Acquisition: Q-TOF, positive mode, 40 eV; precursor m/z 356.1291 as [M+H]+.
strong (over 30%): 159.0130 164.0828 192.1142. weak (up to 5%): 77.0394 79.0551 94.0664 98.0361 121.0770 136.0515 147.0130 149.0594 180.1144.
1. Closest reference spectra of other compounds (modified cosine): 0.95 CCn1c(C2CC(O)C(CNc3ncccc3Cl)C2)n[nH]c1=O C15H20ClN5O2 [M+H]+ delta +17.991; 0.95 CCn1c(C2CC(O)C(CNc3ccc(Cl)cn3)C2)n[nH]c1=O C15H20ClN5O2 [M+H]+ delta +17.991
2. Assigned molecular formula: C15H19ClFN5O2
3. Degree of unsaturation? 8
4. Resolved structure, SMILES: C1(c2n[nH]c(=O)n2CC)CC(O)C(CNc2ncc(Cl)cc2F)C1
